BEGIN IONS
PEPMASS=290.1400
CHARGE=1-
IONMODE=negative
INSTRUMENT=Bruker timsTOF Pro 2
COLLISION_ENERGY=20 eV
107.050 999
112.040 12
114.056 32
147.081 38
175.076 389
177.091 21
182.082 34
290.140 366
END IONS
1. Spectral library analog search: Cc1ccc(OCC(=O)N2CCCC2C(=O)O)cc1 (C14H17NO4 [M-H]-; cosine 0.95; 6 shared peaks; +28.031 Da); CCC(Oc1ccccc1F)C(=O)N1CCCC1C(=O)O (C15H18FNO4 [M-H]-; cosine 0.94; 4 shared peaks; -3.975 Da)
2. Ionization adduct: [M-H]-
3. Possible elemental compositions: C16H21NO4 (+0.7 ppm), C9H18F5N5 (-3.3 ppm), C10H22N5O3P (+4.3 ppm), C7H20F3N7S (+6.8 ppm), C12H17N7O2 (+10.0 ppm); 17 CHNOPSFCl formulas within 10 ppm
4. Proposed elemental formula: C16H21NO4
5. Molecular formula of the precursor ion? C16H20NO4-
6. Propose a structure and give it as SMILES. CCC(Oc1cccc(C)c1)C(=O)N1CCCC1C(=O)O
